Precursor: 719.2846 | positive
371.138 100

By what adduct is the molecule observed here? [2M+Na]+
Q: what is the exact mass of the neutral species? 348.1474
What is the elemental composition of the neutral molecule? C21H20N2O3
MS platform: Bruker timsTOF Pro 2
Which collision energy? 60 eV
Collision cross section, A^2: 257.2
